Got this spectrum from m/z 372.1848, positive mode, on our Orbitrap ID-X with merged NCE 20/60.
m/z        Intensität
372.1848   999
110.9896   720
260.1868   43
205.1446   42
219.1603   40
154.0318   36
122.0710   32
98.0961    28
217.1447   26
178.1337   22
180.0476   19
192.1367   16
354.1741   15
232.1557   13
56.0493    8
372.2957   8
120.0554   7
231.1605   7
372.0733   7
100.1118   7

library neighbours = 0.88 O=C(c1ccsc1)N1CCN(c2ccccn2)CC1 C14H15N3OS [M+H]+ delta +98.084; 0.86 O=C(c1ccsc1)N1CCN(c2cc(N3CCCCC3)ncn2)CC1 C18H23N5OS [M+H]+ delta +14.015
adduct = [M+H]+
formula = C19H25N5OS
smiles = c1ccsc1C(=O)N1CCN(c2ccc(N3CCC(C)CC3)nn2)CC1
